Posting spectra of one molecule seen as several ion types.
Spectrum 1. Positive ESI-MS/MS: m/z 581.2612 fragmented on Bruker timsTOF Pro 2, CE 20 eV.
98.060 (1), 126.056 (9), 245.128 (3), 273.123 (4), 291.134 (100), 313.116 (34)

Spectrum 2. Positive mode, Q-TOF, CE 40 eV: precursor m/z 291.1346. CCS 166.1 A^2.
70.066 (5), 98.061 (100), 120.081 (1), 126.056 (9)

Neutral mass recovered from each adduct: 290.1270 from 581.2612 as [2M+H]+; 290.1273 from 291.1346 as [M+H]+.
1. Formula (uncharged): C15H18N2O4
2. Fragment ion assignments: from the [2M+H]+ precursor, 291.134 C15H19N2O4+, 273.123 C15H17N2O3+, 245.128 C14H17N2O2+, 126.056 C6H8NO2+
3. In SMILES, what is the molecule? O=C(CN1CCCC1=O)NC(Cc1ccccc1)C(=O)O
